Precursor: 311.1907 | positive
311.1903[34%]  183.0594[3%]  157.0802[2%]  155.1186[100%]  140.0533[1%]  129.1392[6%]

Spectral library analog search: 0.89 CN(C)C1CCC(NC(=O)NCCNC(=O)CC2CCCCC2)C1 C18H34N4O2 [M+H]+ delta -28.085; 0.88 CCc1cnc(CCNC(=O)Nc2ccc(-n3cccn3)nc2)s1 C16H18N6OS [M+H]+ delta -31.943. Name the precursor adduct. [M+H]+. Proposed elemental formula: C15H26N4OS. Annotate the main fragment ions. 183.0594 C8H11N2OS+; 155.1186 C8H15N2O+; 129.1392 C7H17N2+. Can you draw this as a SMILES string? CC(C)c1csc(CNC(=O)NC2CCC(N(C)C)C2)n1. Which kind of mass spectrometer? Bruker timsTOF Pro 2. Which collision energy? 20 eV. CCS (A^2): 175.1.
